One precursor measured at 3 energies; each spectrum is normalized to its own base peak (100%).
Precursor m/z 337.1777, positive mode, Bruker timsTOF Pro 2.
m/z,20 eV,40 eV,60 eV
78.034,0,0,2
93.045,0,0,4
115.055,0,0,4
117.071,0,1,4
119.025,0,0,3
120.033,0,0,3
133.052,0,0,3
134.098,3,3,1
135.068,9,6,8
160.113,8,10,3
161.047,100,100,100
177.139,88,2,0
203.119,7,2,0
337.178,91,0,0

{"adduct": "[M+H]+", "formula": "C18H20N6O", "smiles": "CN1CCC(NC(=O)Nc2nc3ccccn3n2)C1c1ccccc1"}
